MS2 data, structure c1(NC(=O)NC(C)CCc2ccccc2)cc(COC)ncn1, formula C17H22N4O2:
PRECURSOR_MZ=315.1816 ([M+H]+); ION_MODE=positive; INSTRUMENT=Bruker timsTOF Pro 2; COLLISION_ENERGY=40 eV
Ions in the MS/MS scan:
peak_mz,I
81.0448,32
108.0559,22
140.0824,100
150.0670,3
166.0615,5
